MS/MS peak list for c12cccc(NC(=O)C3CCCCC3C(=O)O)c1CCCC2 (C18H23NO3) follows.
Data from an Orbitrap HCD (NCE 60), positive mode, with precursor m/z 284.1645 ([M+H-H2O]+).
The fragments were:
BIG PEAKS, > 30 %: [81.0694 146.0960 148.1118 156.0803 174.0911]
MID-SIZE PEAKS, 5–30 %: [55.0539 79.0537 106.0647 129.0694 131.0726 132.0440 147.0800]
